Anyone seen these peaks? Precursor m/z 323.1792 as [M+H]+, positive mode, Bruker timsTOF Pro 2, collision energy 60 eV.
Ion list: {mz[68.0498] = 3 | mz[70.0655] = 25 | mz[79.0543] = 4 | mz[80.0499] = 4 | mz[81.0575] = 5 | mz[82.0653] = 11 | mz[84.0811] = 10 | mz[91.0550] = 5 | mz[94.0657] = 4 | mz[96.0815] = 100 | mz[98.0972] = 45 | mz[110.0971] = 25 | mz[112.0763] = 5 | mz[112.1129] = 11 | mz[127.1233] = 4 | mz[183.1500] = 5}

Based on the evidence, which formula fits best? C17H26N2O2S
Candidate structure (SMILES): CSc1ccc(OC(C)C(=O)NCC2CCCN(C)C2)cc1
